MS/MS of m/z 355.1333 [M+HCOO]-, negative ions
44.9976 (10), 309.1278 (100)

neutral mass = 310.1351
candidate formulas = C15H22N2O3S (-0.1 ppm), C15H19F5O (-1.6 ppm), C8H22N8OS2 (-2.3 ppm), C10H23ClN6OS (+2.7 ppm), C12H20F2N2O5 (+3.4 ppm); 18 CHNOPSFCl formulas within 5 ppm
formula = C15H22N2O3S
precursor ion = C16H23N2O5S-
smiles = Cc1cc(C)cc(NC(=O)C2CCN(S(C)(=O)=O)CC2)c1
instrument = Orbitrap ID-X
collision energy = NCE 20%
